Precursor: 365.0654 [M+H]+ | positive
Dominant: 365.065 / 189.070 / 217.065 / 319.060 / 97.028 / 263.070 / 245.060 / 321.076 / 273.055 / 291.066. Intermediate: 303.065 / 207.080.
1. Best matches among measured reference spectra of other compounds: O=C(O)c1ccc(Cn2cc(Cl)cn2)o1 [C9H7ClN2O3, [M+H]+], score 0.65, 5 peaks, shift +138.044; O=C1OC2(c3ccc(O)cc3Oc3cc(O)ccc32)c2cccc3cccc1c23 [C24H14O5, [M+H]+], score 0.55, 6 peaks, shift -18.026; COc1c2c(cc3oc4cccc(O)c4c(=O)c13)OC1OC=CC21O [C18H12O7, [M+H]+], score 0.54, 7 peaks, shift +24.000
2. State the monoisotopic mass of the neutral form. 364.0583
3. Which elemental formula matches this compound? C20H12O7
4. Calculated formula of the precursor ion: C20H13O7+
5. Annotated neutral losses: CO2 (carbon dioxide) to 321.076, CH2O2 (formic acid (or H2O + CO)) to 319.060
6. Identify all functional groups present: lactone; phenol; benzene ring
7. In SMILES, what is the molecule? c1ccc2c(c1)C1(OC2=O)c2ccc(O)c(O)c2Oc2c1ccc(O)c2O
8. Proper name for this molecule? Gallein
9. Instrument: Orbitrap ID-X
10. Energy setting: 60% (normalized)
